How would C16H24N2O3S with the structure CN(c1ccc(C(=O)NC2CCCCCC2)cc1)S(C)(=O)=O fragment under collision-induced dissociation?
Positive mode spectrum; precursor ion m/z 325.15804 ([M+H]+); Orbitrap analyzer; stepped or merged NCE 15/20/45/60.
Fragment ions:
30-100%: 149.07062 [C8H9N2O+] 150.07847 [C8H10N2O+] 229.06424 [C9H13N2O3S+] 325.15773 [C16H25N2O3S+]
5-30%: 55.05399 [C4H7+] 105.05692 [C7H7N+] 106.06480 [C7H8N+] 107.07264 [C7H9N+] 133.05187 [C8H7NO+] 212.03756 [C9H10NO3S+]
0-5%: 69.06952 [C5H9+] 121.05184 [C7H7NO+] 132.04409 [C8H6NO+] 134.05963 [C8H8NO+]
